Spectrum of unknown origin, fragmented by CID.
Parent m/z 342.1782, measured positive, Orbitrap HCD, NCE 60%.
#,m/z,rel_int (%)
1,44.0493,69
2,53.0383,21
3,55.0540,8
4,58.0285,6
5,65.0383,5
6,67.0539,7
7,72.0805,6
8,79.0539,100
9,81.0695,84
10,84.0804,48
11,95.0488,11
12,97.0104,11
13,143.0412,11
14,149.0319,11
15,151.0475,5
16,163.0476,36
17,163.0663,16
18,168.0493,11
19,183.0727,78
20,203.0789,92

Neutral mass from [M+H]+: 342.1782 - 1.0073 = 341.1709 Da.
5 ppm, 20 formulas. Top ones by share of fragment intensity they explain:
C15H27N5S2 +0.4 ppm, 85%
C17H22F3N3O -1.7 ppm, 98%
C10H19F4N9 +2.8 ppm, 81%
C14H23N5O5 +2.9 ppm, 94%
m/z 163.0663 fits C17H22F3N3O (as C9H8FN2+) and rules out C14H23N5O5.
Formula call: C17H22F3N3O | -1.7 ppm | RDBE 7
Can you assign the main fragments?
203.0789 C9H10F3N2+, loss of C8H13NO
183.0727 C9H9F2N2+, loss of C8H14FNO
163.0663 C9H8FN2+, loss of C8H15F2NO
163.0476 C6H6F3N2+, loss of C11H17NO
84.0804 C5H10N+, loss of C12H13F3N2O
81.0695 C6H9+, loss of C11H14F3N3O
79.0539 C6H7+, loss of C11H16F3N3O
53.0383 C4H5+, loss of C13H18F3N3O
44.0493 C2H6N+, loss of C15H17F3N2O
With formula C17H22F3N3O, the structure that explains the spectrum is C#CCCCCC(=O)N(C)CC1CCc2nc(C(F)(F)F)cn2C1.
